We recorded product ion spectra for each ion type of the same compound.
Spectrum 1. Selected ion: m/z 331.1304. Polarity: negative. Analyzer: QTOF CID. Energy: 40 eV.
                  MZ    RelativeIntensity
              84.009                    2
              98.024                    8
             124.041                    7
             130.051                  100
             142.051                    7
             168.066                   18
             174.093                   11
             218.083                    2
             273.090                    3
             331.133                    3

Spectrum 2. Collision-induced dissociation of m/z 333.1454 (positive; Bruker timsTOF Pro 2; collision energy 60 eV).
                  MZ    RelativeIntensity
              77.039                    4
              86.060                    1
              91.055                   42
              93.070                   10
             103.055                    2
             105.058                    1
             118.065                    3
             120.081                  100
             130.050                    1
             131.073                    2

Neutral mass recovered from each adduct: 332.1377 from 331.1304 as [M-H]-, 332.1381 from 333.1454 as [M+H]+.
{"formula": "C17H20N2O5", "fragments": "from the [M-H]- precursor, 174.093 C11H12NO-; 168.066 C8H10NO3-; 142.051 C6H8NO3-; 130.051 C5H8NO3-; 98.024 C4H4NO2-", "name": "4-[1-(4-methylphenyl)-5-oxopyrrolidine-3-carbonyl]morpholine-2-carboxylic acid", "smiles": "Cc1ccc(N2CC(C(=O)N3CCOC(C(=O)O)C3)CC2=O)cc1"}
